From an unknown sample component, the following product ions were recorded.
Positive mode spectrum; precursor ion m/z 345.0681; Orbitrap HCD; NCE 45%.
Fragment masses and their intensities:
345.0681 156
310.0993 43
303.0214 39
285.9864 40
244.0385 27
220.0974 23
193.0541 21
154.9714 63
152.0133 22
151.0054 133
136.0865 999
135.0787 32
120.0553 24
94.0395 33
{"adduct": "[M+H]+", "formula": "C15H13ClN6S", "smiles": "CC(C)c1cc(-c2nnc3sc(-c4ccccc4Cl)nn23)n[nH]1"}
